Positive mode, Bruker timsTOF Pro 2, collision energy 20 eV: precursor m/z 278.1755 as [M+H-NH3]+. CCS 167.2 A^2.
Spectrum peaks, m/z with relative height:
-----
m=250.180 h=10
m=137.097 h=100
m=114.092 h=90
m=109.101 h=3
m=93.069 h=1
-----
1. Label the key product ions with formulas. 250.180 C15H24NO2+, 137.097 C9H13O+, 114.092 C6H12NO+
2. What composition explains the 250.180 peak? C15H24NO2+
3. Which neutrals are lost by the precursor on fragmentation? CO (carbon monoxide) to 250.180
4. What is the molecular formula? C16H26N2O3
5. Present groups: amide; methoxy; pyrrolidine
6. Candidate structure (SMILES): COCC1(C(N)=O)CCCN1C(=O)C=C1CCC(C)CC1
